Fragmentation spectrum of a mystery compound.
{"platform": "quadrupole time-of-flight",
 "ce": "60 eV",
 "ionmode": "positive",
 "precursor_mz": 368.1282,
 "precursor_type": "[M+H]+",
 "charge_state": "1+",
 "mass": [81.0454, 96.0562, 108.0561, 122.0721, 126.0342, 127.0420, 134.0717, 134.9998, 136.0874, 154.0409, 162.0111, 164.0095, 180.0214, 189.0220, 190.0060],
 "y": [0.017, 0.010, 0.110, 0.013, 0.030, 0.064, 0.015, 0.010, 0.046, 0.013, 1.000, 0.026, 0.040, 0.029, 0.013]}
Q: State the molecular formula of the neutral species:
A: C19H18ClN5O
Q: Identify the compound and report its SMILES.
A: O=C(c1ccc2ccc(Cl)cc2n1)N1CCCN(c2cccnn2)CC1
Q: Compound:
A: 7-chloro-2-[4-(pyridazin-3-yl)-1,4-diazepane-1-carbonyl]quinoline
